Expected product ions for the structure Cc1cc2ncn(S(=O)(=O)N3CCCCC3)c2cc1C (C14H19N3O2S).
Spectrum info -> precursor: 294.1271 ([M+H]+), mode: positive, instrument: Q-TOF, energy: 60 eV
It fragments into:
BEGIN PEAKS
(82.066,4) = C5H8N+
(84.081,47) = C5H10N+
(91.055,4)
(104.050,6)
(118.054,4)
(118.065,5)
(120.081,2)
(131.061,100) = C8H7N2+
(145.077,72) = C9H9N2+
(147.090,12) = C9H11N2+
(159.090,3)
(160.091,4)
(186.102,3)
(214.135,2)
END PEAKS
CCS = 165.3
